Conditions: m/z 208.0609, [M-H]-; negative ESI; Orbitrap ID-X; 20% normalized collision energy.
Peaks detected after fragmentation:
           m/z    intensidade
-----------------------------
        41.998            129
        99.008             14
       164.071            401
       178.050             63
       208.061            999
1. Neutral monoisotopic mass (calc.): 209.0688
2. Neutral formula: C10H11NO4
3. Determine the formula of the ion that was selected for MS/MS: C10H10NO4-
4. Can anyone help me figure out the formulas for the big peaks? 178.050 C9H8NO3-; 164.071 C9H10NO2-; 41.998 CNO-
5. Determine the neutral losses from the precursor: CH2O (formaldehyde) to 178.050; CO2 (carbon dioxide) to 164.071
6. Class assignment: Organoheterocyclic compounds / Pyrrolidines
7. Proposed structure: O=C(O)C1CC(=O)N(Cc2ccco2)C1
